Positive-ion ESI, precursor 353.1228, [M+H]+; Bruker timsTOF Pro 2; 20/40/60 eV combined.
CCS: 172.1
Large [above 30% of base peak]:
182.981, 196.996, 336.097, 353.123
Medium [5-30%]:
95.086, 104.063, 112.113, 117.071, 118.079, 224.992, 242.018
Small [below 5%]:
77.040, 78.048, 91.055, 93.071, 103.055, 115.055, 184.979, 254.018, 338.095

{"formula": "C17H25BrN2O", "smiles": "Cc1ccc(CCC(=O)NC(CN)C2CCCC2)c(Br)c1", "name": "N-(2-amino-1-cyclopentylethyl)-3-(2-bromo-4-methylphenyl)propanamide"}
